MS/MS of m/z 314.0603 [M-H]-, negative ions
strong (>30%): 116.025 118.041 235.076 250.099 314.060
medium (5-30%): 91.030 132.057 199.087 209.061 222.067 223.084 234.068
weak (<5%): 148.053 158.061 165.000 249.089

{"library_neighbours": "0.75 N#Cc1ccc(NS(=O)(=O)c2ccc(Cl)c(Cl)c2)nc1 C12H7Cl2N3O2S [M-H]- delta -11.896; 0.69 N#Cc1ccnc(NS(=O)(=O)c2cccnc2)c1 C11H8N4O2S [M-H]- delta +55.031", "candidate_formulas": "C15H13N3O3S (-0.6 ppm), C9H14N7O2PS (+2.7 ppm), C13H10FN7S (-8.5 ppm); 63 CHNOPSFCl formulas within 10 ppm", "formula": "C15H13N3O3S", "fragments": "118.041 C6H4N3-, 116.025 C6H2N3-, 91.030 C5H3N2-", "smiles": "CC1Cc2cc(S(=O)(=O)Nc3ccc(C#N)cn3)ccc2O1", "instrument": "Bruker timsTOF Pro 2", "collision_energy": "40 eV", "ccs": "173.8"}
